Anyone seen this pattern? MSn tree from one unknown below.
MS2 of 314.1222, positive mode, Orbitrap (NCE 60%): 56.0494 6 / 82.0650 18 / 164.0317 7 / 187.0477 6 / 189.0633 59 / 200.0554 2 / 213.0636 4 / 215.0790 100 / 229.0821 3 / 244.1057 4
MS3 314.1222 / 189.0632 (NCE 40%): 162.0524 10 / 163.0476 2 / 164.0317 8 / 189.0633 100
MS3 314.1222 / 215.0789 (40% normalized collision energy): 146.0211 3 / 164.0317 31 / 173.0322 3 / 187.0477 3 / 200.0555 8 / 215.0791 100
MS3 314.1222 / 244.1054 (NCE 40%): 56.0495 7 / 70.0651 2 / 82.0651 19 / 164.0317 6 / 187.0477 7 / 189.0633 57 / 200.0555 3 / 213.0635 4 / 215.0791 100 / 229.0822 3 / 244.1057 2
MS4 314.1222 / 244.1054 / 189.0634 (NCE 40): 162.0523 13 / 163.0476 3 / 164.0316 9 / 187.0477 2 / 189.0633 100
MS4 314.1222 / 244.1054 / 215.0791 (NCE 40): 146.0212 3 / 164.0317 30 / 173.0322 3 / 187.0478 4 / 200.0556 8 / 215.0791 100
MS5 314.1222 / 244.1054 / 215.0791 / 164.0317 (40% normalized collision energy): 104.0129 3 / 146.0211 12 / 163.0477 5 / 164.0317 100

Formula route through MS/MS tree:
C13H15F3N5O+, minus C5H7N3O gives C8H8F3N2+
C13H15F3N5O+, minus C3H5N3O gives C10H10F3N2+
C13H15F3N5O+, minus C2H2N2O gives C11H13F3N3+, minus C3H5N gives C8H8F3N2+
C13H15F3N5O+, minus C2H2N2O gives C11H13F3N3+, minus CH3N gives C10H10F3N2+, minus CH6FN gives C9H4F2N+
Adduct	[M+H]+
Formula	C13H14F3N5O
Smiles	FC(F)(F)c1ccc(N2CCN(Cc3nnco3)CC2)nc1
